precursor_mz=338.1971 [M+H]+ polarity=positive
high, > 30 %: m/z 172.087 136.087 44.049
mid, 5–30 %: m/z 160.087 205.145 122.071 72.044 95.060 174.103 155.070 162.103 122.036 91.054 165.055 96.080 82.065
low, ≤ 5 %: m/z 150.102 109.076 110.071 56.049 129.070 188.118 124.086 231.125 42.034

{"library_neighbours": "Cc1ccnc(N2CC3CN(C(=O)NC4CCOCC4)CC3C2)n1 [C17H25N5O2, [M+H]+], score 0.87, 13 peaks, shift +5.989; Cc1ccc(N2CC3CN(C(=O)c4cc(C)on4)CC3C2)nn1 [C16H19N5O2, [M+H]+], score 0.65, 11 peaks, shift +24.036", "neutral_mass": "337.1903", "formula": "C19H23N5O", "groups": "urea, benzene ring, pyrrolidine, pyrimidine", "smiles": "Cc1ccnc(N2CC3CN(C(=O)Nc4ccccc4C)CC3C2)n1", "instrument": "Orbitrap ID-X", "collision_energy": "NCE 60"}
